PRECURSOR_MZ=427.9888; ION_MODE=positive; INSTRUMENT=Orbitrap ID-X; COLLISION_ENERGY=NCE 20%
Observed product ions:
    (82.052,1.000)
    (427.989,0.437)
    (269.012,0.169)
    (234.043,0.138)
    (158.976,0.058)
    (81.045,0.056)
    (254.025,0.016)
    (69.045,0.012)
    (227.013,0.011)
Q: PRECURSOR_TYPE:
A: [M+H]+
Q: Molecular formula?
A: C18H13Cl4N3O
Q: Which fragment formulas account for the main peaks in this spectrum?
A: 269.012 C11H9Cl2N3O+, 234.043 C11H9ClN3O+, 158.976 C7H5Cl2+, 82.052 C4H6N2+, 81.045 C4H5N2+
Q: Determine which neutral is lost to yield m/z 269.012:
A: C7H5Cl2
Q: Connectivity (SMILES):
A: C(ON=C(Cn1ccnc1)c1ccc(Cl)cc1Cl)c1ccc(Cl)cc1Cl
Q: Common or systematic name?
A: oxiconazole
